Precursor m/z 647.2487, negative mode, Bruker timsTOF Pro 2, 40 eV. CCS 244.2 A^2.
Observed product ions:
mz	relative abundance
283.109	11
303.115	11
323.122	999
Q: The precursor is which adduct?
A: [2M-H]-
Q: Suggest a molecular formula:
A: C16H18F2N2O3
Q: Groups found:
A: amide, phenol, benzene ring, piperazine
Q: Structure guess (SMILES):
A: c1(C(=O)N2CCN(C(=O)C3CC3C(F)F)CC2)cccc(O)c1
